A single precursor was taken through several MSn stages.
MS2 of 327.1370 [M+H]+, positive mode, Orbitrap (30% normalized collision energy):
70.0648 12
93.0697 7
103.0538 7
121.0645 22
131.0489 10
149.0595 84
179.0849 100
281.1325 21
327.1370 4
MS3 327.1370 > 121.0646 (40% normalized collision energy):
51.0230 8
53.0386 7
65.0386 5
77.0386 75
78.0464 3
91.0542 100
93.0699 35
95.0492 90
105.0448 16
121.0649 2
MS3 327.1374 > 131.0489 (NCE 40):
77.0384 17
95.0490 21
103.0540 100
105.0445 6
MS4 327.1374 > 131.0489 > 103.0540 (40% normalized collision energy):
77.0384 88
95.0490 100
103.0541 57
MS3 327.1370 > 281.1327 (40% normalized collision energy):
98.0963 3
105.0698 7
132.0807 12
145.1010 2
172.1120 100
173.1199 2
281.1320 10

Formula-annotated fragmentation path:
C15H23N2O4S+ -(C7H14N2O3S)-> C8H9O+
C15H23N2O4S+ -(C6H16N2O3S)-> C9H7O+ -(CO)-> C8H7+
C15H23N2O4S+ -(CH2O2)-> C14H21N2O2S+
Assigned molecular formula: C15H22N2O4S
Give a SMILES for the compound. CCNS(=O)(=O)C1CCN(C(C(=O)O)c2ccccc2C)C1
